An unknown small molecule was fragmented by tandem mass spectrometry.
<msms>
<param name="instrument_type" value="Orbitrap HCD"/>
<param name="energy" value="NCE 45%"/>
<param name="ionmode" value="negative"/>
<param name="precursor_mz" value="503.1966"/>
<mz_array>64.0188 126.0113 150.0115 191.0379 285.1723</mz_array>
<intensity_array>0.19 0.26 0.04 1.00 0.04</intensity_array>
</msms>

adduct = [M-H]-
neutral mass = 504.2041
precursor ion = C27H28ClN6O2-
fragments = 285.1723 C16H21N4O-; 191.0379 C10H8ClN2-; 64.0188 C4H2N-
formula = C27H29ClN6O2
rdbe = 16
class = Benzene and substituted derivatives / Anilides
groups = amide; tertiary amine; aniline nitrogen; nitrile; benzene ring; piperidine; morpholine
smiles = Cc1c(C(=O)Nc2ccc(N3CCC(N4CCOCC4)CC3)c(C#N)c2)cnn1-c1ccc(Cl)cc1
